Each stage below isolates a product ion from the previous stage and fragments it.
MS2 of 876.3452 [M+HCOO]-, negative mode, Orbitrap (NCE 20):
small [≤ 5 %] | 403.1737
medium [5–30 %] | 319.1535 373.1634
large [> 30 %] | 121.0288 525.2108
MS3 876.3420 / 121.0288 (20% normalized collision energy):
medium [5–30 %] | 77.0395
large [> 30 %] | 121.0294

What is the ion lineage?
C46H54NO16-, minus C39H49NO14 gives C7H5O2-
Question: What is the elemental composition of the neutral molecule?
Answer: C45H53NO14
Question: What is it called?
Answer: Cephalomannine
Question: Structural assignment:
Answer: CC=C(C)C(=O)NC(c1ccccc1)C(O)C(=O)OC1CC2(O)C(OC(=O)c3ccccc3)C3C4(OC(C)=O)COC4CC(O)C3(C)C(=O)C(OC(C)=O)C(=C1C)C2(C)C
